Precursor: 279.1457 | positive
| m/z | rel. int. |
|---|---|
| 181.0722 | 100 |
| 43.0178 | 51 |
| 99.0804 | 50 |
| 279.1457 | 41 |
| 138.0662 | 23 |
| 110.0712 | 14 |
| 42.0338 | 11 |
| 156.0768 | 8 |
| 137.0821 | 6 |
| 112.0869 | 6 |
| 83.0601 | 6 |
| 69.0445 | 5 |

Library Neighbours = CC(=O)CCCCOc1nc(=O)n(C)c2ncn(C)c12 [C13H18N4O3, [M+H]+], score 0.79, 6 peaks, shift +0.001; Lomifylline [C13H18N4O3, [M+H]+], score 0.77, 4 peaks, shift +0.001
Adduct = [M+H]+
Formula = C13H18N4O3
Precursor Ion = C13H19N4O3+
Fragments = 181.0722 C7H9N4O2+; 137.0821 C6H9N4+; 99.0804 C6H11O+; 43.0178 C2H3O+
Groups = ketone, imidazole, pyrimidine
Name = pentoxifylline
Smiles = CC(=O)CCCCn1c(=O)c2c(ncn2C)n(C)c1=O
Instrument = Orbitrap ID-X
Collision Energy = stepped or merged NCE 20/30/60
